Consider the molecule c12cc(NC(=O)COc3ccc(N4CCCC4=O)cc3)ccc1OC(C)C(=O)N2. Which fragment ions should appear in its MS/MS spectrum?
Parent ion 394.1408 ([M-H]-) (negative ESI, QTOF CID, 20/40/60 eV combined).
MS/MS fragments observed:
30-100%	394.138, 336.135, 176.073
5-30%	280.111, 217.064, 109.051, 107.039
0-5%	161.037
CCS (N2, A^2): 210.8
